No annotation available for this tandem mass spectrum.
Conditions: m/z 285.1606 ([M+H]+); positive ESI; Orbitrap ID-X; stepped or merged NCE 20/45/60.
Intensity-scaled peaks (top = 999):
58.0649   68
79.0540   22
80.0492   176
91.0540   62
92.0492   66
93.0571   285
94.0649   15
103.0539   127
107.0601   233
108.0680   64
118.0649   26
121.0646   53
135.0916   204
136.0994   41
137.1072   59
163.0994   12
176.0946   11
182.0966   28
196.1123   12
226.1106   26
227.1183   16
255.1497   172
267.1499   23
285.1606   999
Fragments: 255.1497 C16H19N2O+; 135.0916 C8H11N2+; 107.0601 C6H7N2+; 103.0539 C8H7+; 93.0571 C6H7N+; 92.0492 C6H6N+; 80.0492 C5H6N+; 58.0649 C3H8N+
Formula: C17H20N2O2
Rdbe: 9
Smiles: CCN(Cc1ccncc1)C(=O)C(CO)c1ccccc1
Name: tropicamide
